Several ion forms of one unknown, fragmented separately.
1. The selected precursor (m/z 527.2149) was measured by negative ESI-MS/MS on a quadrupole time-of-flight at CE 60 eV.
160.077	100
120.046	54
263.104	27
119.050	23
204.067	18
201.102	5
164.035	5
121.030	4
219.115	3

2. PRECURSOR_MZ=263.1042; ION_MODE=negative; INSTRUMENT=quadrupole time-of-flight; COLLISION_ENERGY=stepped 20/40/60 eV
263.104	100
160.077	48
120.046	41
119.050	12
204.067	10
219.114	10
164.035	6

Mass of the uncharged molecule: 264.1111 from 527.2149 as [2M-H]-; 264.1115 from 263.1042 as [M-H]-.
What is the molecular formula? C13H16N2O4. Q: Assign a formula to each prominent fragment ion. from the [2M-H]- precursor, 263.104 C13H15N2O4-; 204.067 C11H10NO3-; 201.102 C12H13N2O-; 160.077 C10H10NO-; 120.046 C7H6NO-. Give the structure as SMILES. NC(=O)CC(C)(C)NC(=O)c1ccc(C(=O)O)cc1.
